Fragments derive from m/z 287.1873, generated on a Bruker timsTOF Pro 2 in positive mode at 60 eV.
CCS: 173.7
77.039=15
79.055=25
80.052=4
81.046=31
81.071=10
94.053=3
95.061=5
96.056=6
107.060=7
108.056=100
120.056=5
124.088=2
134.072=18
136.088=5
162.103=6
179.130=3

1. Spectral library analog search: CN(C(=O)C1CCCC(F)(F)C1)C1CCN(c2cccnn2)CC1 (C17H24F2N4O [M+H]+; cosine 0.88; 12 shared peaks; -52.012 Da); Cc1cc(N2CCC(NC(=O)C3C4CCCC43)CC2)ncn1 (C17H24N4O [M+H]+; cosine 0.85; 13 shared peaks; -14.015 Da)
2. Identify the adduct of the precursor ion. [M+H]+
3. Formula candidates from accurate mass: C13H23FN4O2 (-1.7 ppm), C16H22N4O (+2.3 ppm), C16H30S2 (+4.0 ppm), C15H27ClN2O (-4.1 ppm), C15H26O5 (+7.0 ppm); 11 CHNOPSFCl formulas within 10 ppm
4. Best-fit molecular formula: C16H22N4O
5. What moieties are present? amide, piperidine
6. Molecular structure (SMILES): O=C(NC1CCN(c2cccnn2)CC1)C1CC1C1CC1
7. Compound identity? (1R,2S)-N-[1-(pyridazin-3-yl)piperidin-4-yl]-[1,1'-bi(cyclopropane)]-2-carboxamide
